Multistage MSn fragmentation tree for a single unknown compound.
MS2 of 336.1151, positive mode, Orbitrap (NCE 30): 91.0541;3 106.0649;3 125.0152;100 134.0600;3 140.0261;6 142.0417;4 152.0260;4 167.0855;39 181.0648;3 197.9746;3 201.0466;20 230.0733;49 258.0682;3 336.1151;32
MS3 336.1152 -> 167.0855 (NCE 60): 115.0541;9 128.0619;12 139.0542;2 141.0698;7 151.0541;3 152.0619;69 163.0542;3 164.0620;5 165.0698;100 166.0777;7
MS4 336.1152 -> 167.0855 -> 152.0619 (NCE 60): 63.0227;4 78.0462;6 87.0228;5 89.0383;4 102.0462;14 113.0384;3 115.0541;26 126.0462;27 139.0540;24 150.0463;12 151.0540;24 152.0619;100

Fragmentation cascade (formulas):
C21H19ClNO+ -(C8H8ClNO)-> C13H11+ -(CH3)-> C12H8+
{"adduct": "[M+H]+", "formula": "C21H18ClNO", "smiles": "O=C(NCc1ccccc1Cl)C(c1ccccc1)c1ccccc1"}
